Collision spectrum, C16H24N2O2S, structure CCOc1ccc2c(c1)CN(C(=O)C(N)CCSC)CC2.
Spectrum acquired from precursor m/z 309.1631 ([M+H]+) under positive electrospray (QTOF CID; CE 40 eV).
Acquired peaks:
m/z;int
61.011;0.023
77.038;0.025
103.055;0.023
104.053;0.242
105.071;0.163
121.065;0.577
132.080;0.038
133.065;0.266
135.081;0.095
148.075;0.056
149.097;0.975
161.097;0.106
176.108;0.513
178.123;1.000
261.160;0.069
